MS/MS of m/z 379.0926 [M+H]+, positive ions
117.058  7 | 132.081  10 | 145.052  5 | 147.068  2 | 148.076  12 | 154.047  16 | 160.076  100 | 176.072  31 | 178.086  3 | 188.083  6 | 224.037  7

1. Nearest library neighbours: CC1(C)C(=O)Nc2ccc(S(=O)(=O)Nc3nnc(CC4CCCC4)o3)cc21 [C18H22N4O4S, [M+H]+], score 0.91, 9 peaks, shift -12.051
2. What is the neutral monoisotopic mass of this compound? 378.0850
3. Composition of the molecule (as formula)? C18H16F2N2O3S
4. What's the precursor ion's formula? C18H17F2N2O3S+
5. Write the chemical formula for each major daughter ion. 224.037 C10H10NO3S+; 160.076 C10H10NO+; 154.047 C8H6F2N+; 148.076 C9H10NO+; 145.052 C9H7NO+; 117.058 C8H7N+
6. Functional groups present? lactam; sulfonamide; benzene ring; aryl fluoride
7. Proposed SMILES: CC1(C)C(=O)Nc2ccc(S(=O)(=O)N3Cc4cc(F)c(F)cc4C3)cc21
8. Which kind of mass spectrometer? Bruker timsTOF Pro 2
9. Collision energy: 40 eV
10. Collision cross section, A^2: 184.1
